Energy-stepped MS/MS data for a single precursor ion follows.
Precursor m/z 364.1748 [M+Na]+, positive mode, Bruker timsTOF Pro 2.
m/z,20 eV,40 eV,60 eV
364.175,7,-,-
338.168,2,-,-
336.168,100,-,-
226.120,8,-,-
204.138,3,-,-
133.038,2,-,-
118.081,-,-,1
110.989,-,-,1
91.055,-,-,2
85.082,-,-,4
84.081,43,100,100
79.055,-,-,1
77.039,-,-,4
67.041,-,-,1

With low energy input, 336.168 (C18H23N3NaO2+) is the prominent product ion; with high energy input, 84.081 (C5H10N+) is.
Determine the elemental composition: C18H23N5O2
Connectivity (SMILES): C#CCCC1(CCC(=O)N2CCCCC2c2noc(C3CC3)n2)N=N1
